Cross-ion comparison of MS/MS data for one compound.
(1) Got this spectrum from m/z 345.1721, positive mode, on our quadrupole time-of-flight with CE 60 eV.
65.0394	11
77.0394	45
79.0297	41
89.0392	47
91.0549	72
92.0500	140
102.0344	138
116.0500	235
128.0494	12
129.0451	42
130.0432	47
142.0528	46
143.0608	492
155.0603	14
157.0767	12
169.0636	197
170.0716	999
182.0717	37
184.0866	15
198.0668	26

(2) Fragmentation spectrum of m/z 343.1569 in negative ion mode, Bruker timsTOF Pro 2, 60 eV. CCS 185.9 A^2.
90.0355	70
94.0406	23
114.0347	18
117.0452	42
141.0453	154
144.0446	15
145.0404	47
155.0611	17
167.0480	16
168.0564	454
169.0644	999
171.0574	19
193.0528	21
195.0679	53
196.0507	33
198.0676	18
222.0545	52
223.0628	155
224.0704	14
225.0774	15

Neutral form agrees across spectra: 344.1648 from 345.1721 as [M+H]+; 344.1642 from 343.1569 as [M-H]-.
- Give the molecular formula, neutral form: C21H20N4O
- Can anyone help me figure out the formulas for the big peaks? from the [M+H]+ precursor, 170.0716 C10H8N3+, 116.0500 C8H6N+, 102.0344 C7H4N+, 92.0500 C6H6N+, 91.0549 C7H7+
- Annotated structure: CC1CN(C(=O)c2cccc(Nc3cnccn3)c2)C1c1ccccc1
- Record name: N-[3-(3-methyl-2-phenylazetidine-1-carbonyl)phenyl]pyrazin-2-amine
